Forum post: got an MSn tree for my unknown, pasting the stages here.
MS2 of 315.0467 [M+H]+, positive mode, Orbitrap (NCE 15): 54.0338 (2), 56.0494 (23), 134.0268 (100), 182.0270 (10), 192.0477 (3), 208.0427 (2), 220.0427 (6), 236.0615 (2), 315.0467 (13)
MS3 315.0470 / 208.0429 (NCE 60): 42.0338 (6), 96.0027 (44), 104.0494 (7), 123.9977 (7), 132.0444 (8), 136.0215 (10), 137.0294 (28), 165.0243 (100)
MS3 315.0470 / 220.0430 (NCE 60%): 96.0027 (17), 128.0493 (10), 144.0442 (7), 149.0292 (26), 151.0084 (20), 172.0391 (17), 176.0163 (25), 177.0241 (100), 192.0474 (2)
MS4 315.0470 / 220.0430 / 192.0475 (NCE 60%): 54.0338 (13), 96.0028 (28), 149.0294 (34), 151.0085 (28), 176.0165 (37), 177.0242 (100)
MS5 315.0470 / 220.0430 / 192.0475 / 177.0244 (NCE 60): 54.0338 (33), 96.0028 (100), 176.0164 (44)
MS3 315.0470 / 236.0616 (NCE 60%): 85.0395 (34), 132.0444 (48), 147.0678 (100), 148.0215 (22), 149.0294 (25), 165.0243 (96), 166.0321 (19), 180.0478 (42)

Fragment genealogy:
C12H15N2O4S2+, minus C2H5NO2S gives C10H10NO2S+
C12H15N2O4S2+, minus CH5NO2S gives C11H10NO2S+, minus CO gives C10H10NOS+, minus CH3 gives C9H7NOS+
C12H15N2O4S2+, minus CH3O2S gives C11H12N2O2S+
1. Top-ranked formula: C12H14N2O4S2
2. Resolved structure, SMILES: COc1cccc2sc(OC3CN(S(C)(=O)=O)C3)nc12
